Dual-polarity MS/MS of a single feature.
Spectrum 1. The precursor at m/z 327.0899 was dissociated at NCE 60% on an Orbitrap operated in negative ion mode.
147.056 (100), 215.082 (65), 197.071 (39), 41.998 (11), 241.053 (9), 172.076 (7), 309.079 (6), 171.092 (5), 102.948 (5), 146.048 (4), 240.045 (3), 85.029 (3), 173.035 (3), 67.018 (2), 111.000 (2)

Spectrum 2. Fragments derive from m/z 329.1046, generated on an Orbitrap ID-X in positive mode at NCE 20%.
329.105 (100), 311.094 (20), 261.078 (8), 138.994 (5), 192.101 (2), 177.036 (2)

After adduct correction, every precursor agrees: 328.0972 from 327.0899 as [M-H]-, 328.0973 from 329.1046 as [M+H]+.
formula	C18H17ClN2O2
fragments	from the [M-H]- precursor, 241.053 C14H10ClN2-, 215.082 C12H11N2O2-, 197.071 C12H9N2O-, 147.056 C8H7N2O-, 41.998 CNO-
smiles	Cc1c(NC(=O)c2cccc(Cl)c2)cccc1NC(=O)C1CC1
